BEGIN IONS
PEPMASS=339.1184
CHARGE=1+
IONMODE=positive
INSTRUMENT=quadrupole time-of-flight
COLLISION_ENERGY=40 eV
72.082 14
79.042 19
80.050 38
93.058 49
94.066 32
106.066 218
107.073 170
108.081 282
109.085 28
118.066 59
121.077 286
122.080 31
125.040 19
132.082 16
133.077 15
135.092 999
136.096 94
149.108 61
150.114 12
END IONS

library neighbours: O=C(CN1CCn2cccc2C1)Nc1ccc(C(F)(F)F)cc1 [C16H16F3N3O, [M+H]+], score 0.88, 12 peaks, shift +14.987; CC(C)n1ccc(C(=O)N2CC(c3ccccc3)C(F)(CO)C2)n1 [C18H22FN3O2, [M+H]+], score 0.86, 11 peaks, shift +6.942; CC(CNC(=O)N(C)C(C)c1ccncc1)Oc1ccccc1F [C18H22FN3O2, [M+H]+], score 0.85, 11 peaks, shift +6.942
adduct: [M+H]+
neutral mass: 338.1100
formula: C16H19FN2O3S
precursor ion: C16H20FN2O3S+
fragments: 108.081 C7H10N+, 107.073 C7H9N+, 94.066 C6H8N+, 93.058 C6H7N+, 80.050 C5H6N+
groups: methoxy, sulfonamide, benzene ring, pyridine, aryl fluoride
name: N-ethyl-4-fluoro-3-methoxy-N-[1-(pyridin-3-yl)ethyl]benzene-1-sulfonamide
smiles: CCN(C(C)c1cccnc1)S(=O)(=O)c1ccc(F)c(OC)c1
